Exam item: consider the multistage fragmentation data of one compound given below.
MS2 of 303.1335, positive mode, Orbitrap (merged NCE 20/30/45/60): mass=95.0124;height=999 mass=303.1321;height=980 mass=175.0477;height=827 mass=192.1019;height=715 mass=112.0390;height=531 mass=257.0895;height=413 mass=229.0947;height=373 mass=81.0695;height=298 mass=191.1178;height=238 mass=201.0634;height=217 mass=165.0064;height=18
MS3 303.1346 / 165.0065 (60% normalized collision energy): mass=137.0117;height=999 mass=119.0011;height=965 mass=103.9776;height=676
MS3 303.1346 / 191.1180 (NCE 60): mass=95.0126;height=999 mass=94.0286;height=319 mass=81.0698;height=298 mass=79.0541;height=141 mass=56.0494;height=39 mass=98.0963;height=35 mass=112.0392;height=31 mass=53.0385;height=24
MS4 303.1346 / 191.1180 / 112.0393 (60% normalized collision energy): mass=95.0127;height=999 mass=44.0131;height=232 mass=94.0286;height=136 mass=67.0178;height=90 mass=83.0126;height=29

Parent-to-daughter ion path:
C16H19N2O4+, minus C5H4O3 gives C11H15N2O+
1. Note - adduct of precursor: [M+H]+
2. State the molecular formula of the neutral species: C16H18N2O4
3. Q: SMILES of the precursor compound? O=C(NC1CCCCC1NC(=O)c1ccco1)c1ccco1
